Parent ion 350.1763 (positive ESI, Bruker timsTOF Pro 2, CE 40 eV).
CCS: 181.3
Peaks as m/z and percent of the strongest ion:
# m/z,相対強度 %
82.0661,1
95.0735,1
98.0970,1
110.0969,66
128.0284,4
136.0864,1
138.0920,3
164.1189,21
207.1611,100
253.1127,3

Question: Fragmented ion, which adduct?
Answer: [M+H]+
Question: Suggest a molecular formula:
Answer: C15H23N7OS
Question: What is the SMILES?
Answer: C1CC(Cn2nc(C)nc2C)CN(CC(=O)Nc2nnc(C)s2)C1
Question: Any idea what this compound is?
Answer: 2-{3-[(3,5-dimethyl-1H-1,2,4-triazol-1-yl)methyl]piperidin-1-yl}-N-(5-methyl-1,3,4-thiadiazol-2-yl)acetamide
